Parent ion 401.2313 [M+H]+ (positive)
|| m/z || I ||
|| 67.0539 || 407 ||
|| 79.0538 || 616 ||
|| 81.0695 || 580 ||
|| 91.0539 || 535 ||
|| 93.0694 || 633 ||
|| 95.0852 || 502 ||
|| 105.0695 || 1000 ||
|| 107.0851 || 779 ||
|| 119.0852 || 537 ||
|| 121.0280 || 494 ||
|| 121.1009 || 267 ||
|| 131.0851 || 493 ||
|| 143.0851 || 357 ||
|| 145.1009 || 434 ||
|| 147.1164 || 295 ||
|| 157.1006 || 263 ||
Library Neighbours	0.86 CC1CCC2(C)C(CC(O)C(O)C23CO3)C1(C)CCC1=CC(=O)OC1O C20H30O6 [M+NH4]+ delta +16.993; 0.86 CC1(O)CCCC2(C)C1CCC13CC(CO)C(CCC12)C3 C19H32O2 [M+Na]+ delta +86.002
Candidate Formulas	C22H34F2O2S (-1.8 ppm), C24H32O5 (-2.4 ppm), C17H37FN2O3S2 (+2.6 ppm), C25H36S2 (-4.5 ppm), C16H33FN2O8 (+4.8 ppm); 39 CHNOPSFCl formulas within 5 ppm
Formula	C24H32O5
Precursor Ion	C24H33O5+
Class	Steroids and steroid derivatives
Np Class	Terpenoids; Steroids; Bufadienolides
Smiles	CC12CCC(O)CC1CCC1C2CCC2(C)C(c3ccc(=O)oc3)C(O)C3OC132
Name	Desacetylcinobufagin
Instrument	Orbitrap ID-X
Collision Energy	NCE 60%
